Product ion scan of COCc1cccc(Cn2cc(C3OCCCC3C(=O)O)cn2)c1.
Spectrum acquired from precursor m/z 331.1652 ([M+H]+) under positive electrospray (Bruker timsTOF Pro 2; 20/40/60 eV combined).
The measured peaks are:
- 77.0392 14 <C6H5+>
- 79.0549 16 <C6H7+>
- 103.0548 14 <C8H7+>
- 105.0705 100 <C8H9+>
- 121.0653 7 <C8H9O+>
- 135.0808 24 <C9H11O+>
- 171.0921 9 <C11H11N2+>
- 185.1078 4 <C12H13N2+>
- 201.1027 2 <C12H13N2O+>
- 203.1182 3 <C12H15N2O+>
- 215.0817 3 <C12H11N2O2+>
- 255.1496 2 <C16H19N2O+>
- 281.1289 6 <C17H17N2O2+>
- 299.1393 24 <C17H19N2O3+>
- 331.1653 20 <C18H23N2O4+>
CCS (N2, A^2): 183.0
